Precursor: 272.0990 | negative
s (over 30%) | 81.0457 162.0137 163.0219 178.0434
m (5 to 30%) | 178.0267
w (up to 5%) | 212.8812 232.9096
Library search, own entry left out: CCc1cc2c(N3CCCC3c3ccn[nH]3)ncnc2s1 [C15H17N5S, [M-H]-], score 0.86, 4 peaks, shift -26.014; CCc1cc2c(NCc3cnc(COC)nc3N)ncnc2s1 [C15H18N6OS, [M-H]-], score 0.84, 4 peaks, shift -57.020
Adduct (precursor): [M-H]-
Formula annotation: C13H15N5S
Degree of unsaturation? 9
Functional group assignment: thiophene, pyrazole, pyrimidine
Top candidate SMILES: CCc1cc2c(NCCc3cc[nH]n3)ncnc2s1
Instrument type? Bruker timsTOF Pro 2
Collision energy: 40 eV
Collision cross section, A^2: 186.1
